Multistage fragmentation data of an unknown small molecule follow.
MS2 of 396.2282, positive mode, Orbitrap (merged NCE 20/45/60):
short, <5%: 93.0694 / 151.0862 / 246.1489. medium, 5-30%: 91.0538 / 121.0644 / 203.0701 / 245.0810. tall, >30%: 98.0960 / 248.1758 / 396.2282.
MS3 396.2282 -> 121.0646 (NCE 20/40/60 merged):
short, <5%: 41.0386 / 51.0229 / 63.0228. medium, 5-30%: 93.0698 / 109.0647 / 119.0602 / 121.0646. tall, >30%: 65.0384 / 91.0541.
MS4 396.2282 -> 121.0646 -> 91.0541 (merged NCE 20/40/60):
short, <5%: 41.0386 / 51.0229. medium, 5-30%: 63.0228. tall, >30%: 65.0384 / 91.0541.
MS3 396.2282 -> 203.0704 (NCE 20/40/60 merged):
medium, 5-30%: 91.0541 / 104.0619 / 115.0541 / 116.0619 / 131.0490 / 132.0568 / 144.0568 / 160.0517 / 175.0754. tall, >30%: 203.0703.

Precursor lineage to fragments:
C23H30N3O3+ -(C15H21N3O2)-> C8H9O+ -(CH2O)-> C7H7+
adduct	[M+H]+
formula	C23H29N3O3
smiles	COc1ccccc1CC(=O)N1CCC(Cn2nc3c(cc2=O)CCCC3)CC1
